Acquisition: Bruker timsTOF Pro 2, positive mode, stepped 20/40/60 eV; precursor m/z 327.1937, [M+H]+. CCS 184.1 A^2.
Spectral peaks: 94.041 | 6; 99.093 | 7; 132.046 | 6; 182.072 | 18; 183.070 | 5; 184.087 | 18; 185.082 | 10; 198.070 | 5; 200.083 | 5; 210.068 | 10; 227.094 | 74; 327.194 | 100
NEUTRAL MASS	326.1855
FRAGMENTS	227.094 C12H11N4O+, 184.087 C11H10N3+, 182.072 C11H8N3+
FORMULA	C17H22N6O
RDBE	10
GROUPS	amide, tertiary amine, aniline nitrogen, benzene ring, piperazine
SMILES	n1ccnc(N)c1C(=O)Nc1cccc(CN2CCN(C)CC2)c1
